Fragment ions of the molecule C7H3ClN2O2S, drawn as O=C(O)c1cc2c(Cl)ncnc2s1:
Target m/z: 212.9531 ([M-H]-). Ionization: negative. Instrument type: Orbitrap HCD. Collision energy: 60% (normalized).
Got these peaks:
Peak m/z,norm. int.,annotation
50.0032,2,
74.0032,2,
81.9752,8,
105.9753,100,
132.9862,14,C6HN2S-
168.9629,20,C6H2ClN2S-
